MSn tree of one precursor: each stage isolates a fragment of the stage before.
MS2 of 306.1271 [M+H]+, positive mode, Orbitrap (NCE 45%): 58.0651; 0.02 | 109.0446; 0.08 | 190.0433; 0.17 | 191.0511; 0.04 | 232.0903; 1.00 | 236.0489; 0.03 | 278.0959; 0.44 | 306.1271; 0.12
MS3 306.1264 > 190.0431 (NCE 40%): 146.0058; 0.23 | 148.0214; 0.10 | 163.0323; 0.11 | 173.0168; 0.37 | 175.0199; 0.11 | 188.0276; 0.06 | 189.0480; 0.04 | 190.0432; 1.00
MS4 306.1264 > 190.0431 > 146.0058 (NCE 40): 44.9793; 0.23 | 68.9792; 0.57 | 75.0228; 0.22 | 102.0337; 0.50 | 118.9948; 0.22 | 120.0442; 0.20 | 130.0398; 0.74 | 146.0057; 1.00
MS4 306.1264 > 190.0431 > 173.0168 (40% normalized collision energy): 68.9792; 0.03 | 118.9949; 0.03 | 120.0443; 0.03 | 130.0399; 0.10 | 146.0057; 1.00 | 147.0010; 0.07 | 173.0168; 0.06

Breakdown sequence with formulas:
C15H20N3O2S+ -(C6H12O2)-> C9H8N3S+ -(CH4N2)-> C8H4NS+
C15H20N3O2S+ -(C6H12O2)-> C9H8N3S+ -(H3N)-> C9H5N2S+
1. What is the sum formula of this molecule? C15H19N3O2S
2. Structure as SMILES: CCCNc1ncnc2sc3c(c12)C(C(=O)OCC)CC3
